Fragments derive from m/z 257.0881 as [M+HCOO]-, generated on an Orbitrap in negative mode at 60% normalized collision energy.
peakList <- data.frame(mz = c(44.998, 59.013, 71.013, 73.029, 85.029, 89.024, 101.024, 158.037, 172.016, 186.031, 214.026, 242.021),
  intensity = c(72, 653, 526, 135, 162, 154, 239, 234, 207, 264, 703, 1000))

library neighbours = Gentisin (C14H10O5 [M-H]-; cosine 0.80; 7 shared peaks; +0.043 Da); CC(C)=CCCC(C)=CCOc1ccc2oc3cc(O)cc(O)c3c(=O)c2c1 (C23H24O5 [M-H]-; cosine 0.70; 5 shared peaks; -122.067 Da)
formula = C7H16O7
precursor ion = C8H17O9-
rdbe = 0
